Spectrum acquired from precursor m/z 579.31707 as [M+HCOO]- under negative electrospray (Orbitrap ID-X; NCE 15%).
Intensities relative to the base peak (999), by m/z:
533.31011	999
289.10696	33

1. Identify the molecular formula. C30H46O8
2. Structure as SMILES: C1CC2C(C)(CO)C(O)C(O)C(O)C2(C)C2C=CC34CC3(CCC3(C(=O)O)C(O)CC(C)(CO)CC34)C12C
